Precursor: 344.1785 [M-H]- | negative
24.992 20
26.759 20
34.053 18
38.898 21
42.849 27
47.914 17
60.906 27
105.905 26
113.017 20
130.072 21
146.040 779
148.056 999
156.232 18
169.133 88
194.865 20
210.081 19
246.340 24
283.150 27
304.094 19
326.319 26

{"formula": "C19H24FN3O2", "fragments": "169.133 C9H17N2O-, 148.056 C9H7FN-, 146.040 C9H5FN-", "groups": "amide, benzene ring, indole, aryl fluoride", "smiles": "O=C(Cc1c[nH]c2cc(F)ccc12)NCCNC(=O)C1CCCCC1", "instrument": "Bruker timsTOF Pro 2", "collision_energy": "60 eV", "ccs": "188.1"}
